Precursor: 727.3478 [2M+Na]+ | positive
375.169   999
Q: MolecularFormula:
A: C21H24N2O3
Q: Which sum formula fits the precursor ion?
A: C42H48N4NaO6+
Q: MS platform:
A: Bruker timsTOF Pro 2
Q: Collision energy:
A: 60 eV
Q: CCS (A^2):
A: 262.0
